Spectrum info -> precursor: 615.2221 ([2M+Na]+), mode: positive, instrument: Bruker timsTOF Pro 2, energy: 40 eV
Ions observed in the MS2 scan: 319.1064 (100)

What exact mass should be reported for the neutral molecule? 296.1161. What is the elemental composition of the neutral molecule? C17H16N2O3. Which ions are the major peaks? 319.1064 C17H16N2NaO3+.
